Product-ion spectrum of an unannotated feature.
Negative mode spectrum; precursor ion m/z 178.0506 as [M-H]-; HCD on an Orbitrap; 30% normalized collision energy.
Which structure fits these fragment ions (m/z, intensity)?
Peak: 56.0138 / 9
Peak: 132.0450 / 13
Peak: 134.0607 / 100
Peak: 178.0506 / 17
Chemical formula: C9H9NO3
Functional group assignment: carboxylic acid, amide, benzene ring
What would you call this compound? Hippuric acid
Structure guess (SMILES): C(=O)(O)CNC(=O)c1ccccc1
In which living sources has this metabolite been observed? Homo sapiens
